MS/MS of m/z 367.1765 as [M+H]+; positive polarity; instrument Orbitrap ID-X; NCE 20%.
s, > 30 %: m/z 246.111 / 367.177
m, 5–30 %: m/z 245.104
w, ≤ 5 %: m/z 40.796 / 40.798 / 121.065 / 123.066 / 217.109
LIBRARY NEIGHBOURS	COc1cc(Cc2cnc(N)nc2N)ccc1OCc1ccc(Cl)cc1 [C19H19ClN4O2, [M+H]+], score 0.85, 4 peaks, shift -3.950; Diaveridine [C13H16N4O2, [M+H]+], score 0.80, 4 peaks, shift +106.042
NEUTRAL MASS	366.1692
FORMULA	C20H22N4O3
FRAGMENTS	245.104 C12H13N4O2+, 123.066 C5H7N4+
CLASS	Phenol ethers / Anisoles
SMILES	COc1ccc(COc2ccc(Cc3cnc(N)nc3N)cc2OC)cc1
